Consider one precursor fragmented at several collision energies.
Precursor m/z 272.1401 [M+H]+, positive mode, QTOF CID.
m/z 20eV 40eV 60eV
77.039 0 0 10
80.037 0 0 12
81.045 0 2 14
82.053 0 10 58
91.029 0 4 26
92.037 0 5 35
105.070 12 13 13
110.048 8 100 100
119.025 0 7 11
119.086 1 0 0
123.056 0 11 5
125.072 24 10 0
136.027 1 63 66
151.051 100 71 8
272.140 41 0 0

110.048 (C5H6N2O+) becomes the base peak at high energy, while 151.051 (C7H7N2O2+) holds that role at low energy.
fragments	151.051 C7H7N2O2+; 136.027 C6H4N2O2+; 125.072 C6H9N2O+; 123.056 C6H7N2O+; 119.025 C6H3N2O+; 110.048 C5H6N2O+; 105.070 C8H9+; 92.037 C5H4N2+
formula	C15H17N3O2
smiles	COc1ncccc1NC(=O)NC(C)c1ccccc1
name	3-(2-methoxypyridin-3-yl)-1-(1-phenylethyl)urea
